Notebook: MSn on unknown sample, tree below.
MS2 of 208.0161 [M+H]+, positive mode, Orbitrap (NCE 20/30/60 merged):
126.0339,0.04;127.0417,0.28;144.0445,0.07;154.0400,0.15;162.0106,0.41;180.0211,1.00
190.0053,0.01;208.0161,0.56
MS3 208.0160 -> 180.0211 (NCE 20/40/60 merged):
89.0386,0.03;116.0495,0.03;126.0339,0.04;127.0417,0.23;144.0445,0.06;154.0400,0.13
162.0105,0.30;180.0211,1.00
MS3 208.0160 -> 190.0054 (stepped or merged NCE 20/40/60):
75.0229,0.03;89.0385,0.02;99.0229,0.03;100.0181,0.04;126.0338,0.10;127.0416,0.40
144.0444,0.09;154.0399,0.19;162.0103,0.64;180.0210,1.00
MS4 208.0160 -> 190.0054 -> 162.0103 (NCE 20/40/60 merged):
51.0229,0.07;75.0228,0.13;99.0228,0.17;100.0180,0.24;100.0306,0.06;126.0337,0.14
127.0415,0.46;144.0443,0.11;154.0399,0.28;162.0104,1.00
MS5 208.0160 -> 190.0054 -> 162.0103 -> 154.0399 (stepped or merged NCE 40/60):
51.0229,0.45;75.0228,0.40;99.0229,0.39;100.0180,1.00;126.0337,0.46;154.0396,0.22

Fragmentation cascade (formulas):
C10H7ClNO2+ -(CO)-> C9H7ClNO+
C10H7ClNO2+ -(H2O)-> C10H5ClNO+ -(CO)-> C9H5ClN+
- Formula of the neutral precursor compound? C10H6ClNO2
- Inferred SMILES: O=C(O)c1nc2ccccc2cc1Cl
